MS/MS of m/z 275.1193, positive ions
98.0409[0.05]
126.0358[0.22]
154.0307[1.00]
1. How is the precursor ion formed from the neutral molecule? [M+H]+
2. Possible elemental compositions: C7H17ClF2N6O (-0.1 ppm), C15H15FN2O2 (+1.0 ppm), C12H19ClF4 (+3.2 ppm), C9H17F3N2O4 (-7.4 ppm); 27 CHNOPSFCl formulas within 10 ppm
3. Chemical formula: C15H15FN2O2
4. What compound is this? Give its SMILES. CCc1ccc(NC(=O)Cn2cc(F)ccc2=O)cc1
5. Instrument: Bruker timsTOF Pro 2
6. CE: 20 eV
7. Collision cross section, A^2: 233.4
